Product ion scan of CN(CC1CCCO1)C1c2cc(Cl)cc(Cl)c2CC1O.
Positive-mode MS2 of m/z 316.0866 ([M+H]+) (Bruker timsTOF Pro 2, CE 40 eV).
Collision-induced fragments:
MZ: 85.0652 relInt: 28, MZ: 98.0973 relInt: 15, MZ: 116.1080 relInt: 49, MZ: 131.0499 relInt: 22, MZ: 166.0187 relInt: 100, MZ: 200.9876 relInt: 18
CCS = 167.3
